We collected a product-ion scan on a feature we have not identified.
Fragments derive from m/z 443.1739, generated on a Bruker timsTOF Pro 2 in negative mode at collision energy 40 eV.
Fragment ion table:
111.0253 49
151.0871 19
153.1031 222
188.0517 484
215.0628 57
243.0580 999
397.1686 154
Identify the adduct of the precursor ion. [M+HCOO]-. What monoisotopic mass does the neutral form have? 398.1754. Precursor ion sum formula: C22H24FN4O5-. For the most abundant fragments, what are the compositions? 243.0580 C13H8FN2O2-, 188.0517 C11H7FNO-, 153.1031 C8H13N2O-. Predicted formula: C21H23FN4O3. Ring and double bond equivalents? 12. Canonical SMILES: n1ccc(CNC(=O)N2CCCC3C(=O)N(C)CC32)cc1Oc1ccc(F)cc1.
